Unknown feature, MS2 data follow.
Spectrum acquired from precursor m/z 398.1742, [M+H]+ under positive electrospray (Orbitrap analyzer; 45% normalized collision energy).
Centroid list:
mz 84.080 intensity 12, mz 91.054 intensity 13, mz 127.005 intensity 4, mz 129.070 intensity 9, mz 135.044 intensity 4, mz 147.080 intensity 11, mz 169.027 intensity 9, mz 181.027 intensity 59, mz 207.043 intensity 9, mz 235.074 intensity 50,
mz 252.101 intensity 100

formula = C21H24ClN5O
smiles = O=C(CCCc1ccccc1)NC1CCN(c2nnc3ccc(Cl)cn23)CC1
name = N-(1-{6-CHLORO-[1,2,4]TRIAZOLO[4,3-A]PYRIDIN-3-YL}PIPERIDIN-4-YL)-4-PHENYLBUTANAMIDE
